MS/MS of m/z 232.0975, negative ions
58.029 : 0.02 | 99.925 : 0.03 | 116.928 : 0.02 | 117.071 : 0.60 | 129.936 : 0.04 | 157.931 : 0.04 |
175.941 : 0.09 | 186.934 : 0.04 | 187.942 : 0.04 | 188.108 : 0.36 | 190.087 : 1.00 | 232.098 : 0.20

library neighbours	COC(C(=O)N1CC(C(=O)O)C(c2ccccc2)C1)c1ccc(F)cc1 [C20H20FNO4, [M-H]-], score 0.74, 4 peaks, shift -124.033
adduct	[M-H]-
neutral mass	233.1052
formula	C13H15NO3
fragments	190.087 C11H12NO2-; 188.108 C12H14NO-; 117.071 C9H9-
neutral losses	C2H2O (ketene) to 190.087; CO2 (carbon dioxide) to 188.108
class	Organoheterocyclic compounds > Tetrahydroisoquinolines
smiles	CC(=O)N1CCc2ccccc2C1CC(=O)O
instrument	Orbitrap ID-X
collision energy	NCE 20
